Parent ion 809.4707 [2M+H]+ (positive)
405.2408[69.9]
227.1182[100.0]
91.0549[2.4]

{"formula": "C23H28N6O", "fragments": "405.2408 C23H29N6O+; 227.1182 C14H15N2O+", "diagnostic_ions": "91.0549 = benzyl/tropylium", "smiles": "n1cc(C(=O)NC2CCN(c3ncccn3)CC2)c(C(C)C)n1Cc1ccccc1", "name": "1-benzyl-5-(propan-2-yl)-N-[1-(pyrimidin-2-yl)piperidin-4-yl]-1H-pyrazole-4-carboxamide", "instrument": "Bruker timsTOF Pro 2", "collision_energy": "20/40/60 eV combined", "ccs": "290.5"}
